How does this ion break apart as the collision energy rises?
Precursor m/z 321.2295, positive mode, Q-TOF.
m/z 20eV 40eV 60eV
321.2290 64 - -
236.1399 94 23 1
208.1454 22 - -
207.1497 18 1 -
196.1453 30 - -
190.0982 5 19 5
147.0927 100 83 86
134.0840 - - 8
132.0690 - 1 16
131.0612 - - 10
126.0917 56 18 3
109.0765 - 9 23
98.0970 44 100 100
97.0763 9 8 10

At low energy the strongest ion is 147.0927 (C9H11N2+), but at high energy 98.0970 (C6H12N+) outgrows it.
adduct	[M+H]+
fragments	236.1399 C12H18N3O2+, 208.1454 C11H18N3O+, 207.1497 C12H19N2O+, 196.1453 C10H18N3O+, 190.0982 C10H12N3O+, 147.0927 C9H11N2+, 132.0690 C8H8N2+, 126.0917 C7H12NO+
formula	C17H28N4O2
smiles	CCN(CC(=O)N1CC(OC)CC1c1nc(C)c(C)[nH]1)C1CC1
